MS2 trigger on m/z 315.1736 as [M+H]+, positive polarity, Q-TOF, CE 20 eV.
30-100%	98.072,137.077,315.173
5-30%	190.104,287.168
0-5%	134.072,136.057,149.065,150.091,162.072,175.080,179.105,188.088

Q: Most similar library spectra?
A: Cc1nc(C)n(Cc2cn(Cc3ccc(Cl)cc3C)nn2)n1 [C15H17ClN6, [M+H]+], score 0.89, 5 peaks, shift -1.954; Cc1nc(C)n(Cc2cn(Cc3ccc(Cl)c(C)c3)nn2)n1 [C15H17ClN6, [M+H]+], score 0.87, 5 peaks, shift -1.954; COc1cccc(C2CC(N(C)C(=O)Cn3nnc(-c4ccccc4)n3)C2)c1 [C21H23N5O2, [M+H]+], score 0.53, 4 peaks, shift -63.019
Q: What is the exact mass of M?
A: 314.1655
Q: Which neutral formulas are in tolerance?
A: C18H22F4 (+1.8 ppm), C16H19FN6 (+2.5 ppm), C17H27ClO3 (+4.6 ppm), C16H27O4P (+5.2 ppm); 34 CHNOPSFCl formulas within 10 ppm
Q: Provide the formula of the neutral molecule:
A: C16H19FN6
Q: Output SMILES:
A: Cc1nc(C)n(Cc2cn(C(C)c3ccc(F)cc3C)nn2)n1
